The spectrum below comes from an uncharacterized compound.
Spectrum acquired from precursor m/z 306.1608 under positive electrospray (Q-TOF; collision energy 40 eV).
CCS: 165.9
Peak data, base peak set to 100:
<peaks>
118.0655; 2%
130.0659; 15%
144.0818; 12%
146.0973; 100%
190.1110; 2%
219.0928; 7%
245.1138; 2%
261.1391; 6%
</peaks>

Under [M+H]+, neutral M equals 306.1608 - 1.0073 = 305.1535 Da.
formula_candidates=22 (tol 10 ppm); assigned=C19H19N3O; error=+2.3 ppm; rdbe=12
Fragment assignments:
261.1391 C18H17N2+, loss of formamide (or NH3 + CO) (CH3NO)
219.0928 C15H11N2+, loss of C4H9NO
146.0973 C10H12N+, loss of C9H8N2O
144.0818 C10H10N+, loss of C9H10N2O
130.0659 C9H8N+, loss of C10H12N2O
Bond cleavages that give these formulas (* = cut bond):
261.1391 *C1CC(C)N(Cc2ccccc2C#N)c2ccccc21
146.0973 *C1CC(C)N(*)c2ccccc21
144.0818 *C1CC(C)N(*)c2ccccc21
The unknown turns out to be 1-[(2-cyanophenyl)methyl]-2-methyl-1,2,3,4-tetrahydroquinoline-4-carboxamide; its formula is C19H19N3O and its SMILES is CC1CC(C(N)=O)c2ccccc2N1Cc1ccccc1C#N.
